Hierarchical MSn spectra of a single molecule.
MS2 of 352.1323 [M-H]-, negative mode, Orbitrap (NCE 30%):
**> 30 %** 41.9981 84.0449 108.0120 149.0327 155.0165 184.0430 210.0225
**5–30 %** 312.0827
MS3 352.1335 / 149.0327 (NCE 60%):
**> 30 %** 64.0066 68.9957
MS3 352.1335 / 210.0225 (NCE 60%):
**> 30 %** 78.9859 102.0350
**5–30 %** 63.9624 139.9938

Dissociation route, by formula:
C16H22N3O4S-, minus C7H14N2O gives C9H8NO3S-
Formula	C16H23N3O4S
Smiles	CC(CN1CCCC1=O)NC(=O)NCc1ccc(S(C)(=O)=O)cc1
